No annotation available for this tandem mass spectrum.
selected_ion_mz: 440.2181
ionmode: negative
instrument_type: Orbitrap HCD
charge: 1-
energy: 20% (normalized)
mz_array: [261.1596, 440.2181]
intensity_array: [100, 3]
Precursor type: [M-H]-. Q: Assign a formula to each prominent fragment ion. 261.1596 C15H21N2O2-. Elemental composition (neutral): C24H31N3O5. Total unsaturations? 11. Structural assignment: COc1cccc(CNC(=O)C2(C)CCCN(C(=O)Nc3cc(OC)cc(OC)c3)C2)c1. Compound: N1-(3,5-DIMETHOXYPHENYL)-N3-[(3-METHOXYPHENYL)METHYL]-3-METHYLPIPERIDINE-1,3-DICARBOXAMIDE.
